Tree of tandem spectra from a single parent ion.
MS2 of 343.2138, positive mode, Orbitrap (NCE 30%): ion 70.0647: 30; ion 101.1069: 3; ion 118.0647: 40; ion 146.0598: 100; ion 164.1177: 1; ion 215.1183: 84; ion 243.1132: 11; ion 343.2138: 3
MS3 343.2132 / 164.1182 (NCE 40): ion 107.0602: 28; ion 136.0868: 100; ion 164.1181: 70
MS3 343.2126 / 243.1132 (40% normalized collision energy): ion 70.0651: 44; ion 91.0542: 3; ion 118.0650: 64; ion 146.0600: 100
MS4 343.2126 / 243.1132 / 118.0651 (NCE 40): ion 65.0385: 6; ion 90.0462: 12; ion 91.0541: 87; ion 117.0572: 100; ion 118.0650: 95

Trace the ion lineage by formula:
C19H27N4O2+, minus C10H13NO2 gives C9H14N3+
C19H27N4O2+, minus C5H12N2 gives C14H15N2O2+, minus C6H7NO2 gives C8H8N+
1. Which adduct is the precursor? [M+H]+
2. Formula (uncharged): C19H26N4O2
3. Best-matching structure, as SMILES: CN1CCN(C(=O)C2CCCN2C(=O)C2CC2c2ccncc2)CC1
